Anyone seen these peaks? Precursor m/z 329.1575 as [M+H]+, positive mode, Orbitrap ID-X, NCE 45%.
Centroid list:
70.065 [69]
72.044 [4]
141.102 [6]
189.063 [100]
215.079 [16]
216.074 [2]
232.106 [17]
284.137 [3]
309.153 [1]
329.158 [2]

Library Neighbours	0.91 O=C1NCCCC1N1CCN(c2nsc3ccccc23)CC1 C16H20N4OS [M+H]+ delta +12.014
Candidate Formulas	C13H24N6S2 (-0.5 ppm), C9H21FN6O6 (-1.3 ppm), C15H19F3N4O (-2.7 ppm), C10H25FN6OS2 (-4.0 ppm), C15H25ClN4S (+4.2 ppm); 22 CHNOPSFCl formulas within 5 ppm
Formula	C15H19F3N4O
Fragments	232.106 C10H13F3N3+; 189.063 C8H8F3N2+; 70.065 C4H8N+
Name	3-{4-[5-(trifluoromethyl)pyridin-2-yl]piperazin-1-yl}piperidin-2-one
Smiles	O=C1NCCCC1N1CCN(c2ccc(C(F)(F)F)cn2)CC1
